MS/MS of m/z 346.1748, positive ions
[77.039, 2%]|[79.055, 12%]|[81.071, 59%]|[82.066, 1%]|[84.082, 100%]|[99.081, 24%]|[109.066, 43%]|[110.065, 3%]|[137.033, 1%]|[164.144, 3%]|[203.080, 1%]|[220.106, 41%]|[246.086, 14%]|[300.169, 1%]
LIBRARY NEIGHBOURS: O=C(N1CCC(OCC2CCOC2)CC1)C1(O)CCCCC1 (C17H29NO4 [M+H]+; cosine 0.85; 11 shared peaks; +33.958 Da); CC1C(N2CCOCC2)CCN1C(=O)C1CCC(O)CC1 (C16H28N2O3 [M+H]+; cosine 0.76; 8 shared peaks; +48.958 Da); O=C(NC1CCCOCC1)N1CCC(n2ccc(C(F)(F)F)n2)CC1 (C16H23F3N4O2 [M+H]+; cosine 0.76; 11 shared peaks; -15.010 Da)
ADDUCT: [M+H]+
CANDIDATE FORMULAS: C11H20FN9O3 (+0.6 ppm), C12H24N7O3P (-0.9 ppm), C16H22F3N3O2 (+3.2 ppm), C12H29Cl2N5O2 (-6.7 ppm), C22H20FN3 (+9.8 ppm); 46 CHNOPSFCl formulas within 10 ppm
FORMULA: C16H22F3N3O2
DIAGNOSTIC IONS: 84.082 = tetrahydropyridinium (piperidine type)
RDBE: 6
SMILES: O=C(N1CCCC(n2ccc(C(F)(F)F)n2)C1)C1(O)CCCCC1
NAME: 1-{3-[3-(trifluoromethyl)-1H-pyrazol-1-yl]piperidine-1-carbonyl}cyclohexan-1-ol
INSTRUMENT: Bruker timsTOF Pro 2
COLLISION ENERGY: 40 eV
